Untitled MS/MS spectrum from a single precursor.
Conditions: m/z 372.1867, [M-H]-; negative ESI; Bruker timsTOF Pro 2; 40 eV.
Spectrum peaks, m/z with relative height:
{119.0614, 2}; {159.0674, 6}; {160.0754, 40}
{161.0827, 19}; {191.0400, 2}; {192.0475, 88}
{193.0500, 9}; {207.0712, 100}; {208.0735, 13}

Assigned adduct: [M-H]-. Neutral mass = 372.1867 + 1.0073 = 373.1940 Da.
My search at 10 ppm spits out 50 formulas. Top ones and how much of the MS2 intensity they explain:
C19H27N5OS +0.9 ppm, 100%
C16H28FN5O2S -2.1 ppm, 100%
C17H29FN3O3P +2.5 ppm, 100%
C18H31NO5S +4.5 ppm, 99%
C19H24FN5O2 +6.9 ppm, 100%
No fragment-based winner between C19H27N5OS and C19H24FN5O2; C19H27N5OS is assigned (+0.9 ppm, RDBE 9).
Interpreting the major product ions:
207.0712 C9H11N4S-, loss of C10H15NO
161.0827 C8H9N4-, loss of C11H17NOS
159.0674 C8H7N4-, loss of C11H19NOS
Substructure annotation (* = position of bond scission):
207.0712 *Cc1c(C)nc2nc(SC)nn2c1C
161.0827 *Cc1c(C)nc2nc(*)nn2c1C
159.0674 *Cc1c(C)nc2nc(*)nn2c1C
The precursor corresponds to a C19H27N5OS species with structure CSc1nc2nc(C)c(CC(=O)NC(C)C3CC4CCC3C4)c(C)n2n1.
